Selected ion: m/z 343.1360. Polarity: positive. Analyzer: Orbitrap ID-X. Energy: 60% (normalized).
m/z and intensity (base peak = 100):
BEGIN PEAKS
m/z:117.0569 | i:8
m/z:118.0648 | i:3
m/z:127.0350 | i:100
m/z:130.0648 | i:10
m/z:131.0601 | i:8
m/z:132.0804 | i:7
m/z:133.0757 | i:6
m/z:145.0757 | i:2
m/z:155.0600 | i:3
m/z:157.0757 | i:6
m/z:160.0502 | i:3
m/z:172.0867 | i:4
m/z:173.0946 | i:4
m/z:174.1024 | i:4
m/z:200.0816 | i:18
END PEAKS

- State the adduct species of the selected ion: [M+H]+
- What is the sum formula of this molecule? C18H16F2N4O
- Structure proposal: Cc1cc(NC(=O)NCc2ccc(F)c(F)c2)nn1-c1ccccc1
